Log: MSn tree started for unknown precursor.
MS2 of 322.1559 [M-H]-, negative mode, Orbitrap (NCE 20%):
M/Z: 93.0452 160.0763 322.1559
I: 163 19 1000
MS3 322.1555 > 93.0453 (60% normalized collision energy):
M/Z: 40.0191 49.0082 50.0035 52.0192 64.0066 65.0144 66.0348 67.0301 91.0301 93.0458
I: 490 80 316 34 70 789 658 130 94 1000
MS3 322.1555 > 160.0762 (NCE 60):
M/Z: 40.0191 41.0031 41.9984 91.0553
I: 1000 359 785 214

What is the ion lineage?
C19H20N3O2- -(C14H15NO2)-> C5H5N2-
C19H20N3O2- -(C9H10N2O)-> C10H10NO-
Question: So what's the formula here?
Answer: C19H21N3O2
Question: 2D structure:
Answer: Cc1ccc(C(=O)N2CCCC(C(=O)Nc3ccncc3)C2)cc1
Question: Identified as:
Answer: 1-(4-methylbenzoyl)-N-(pyridin-4-yl)piperidine-3-carboxamide
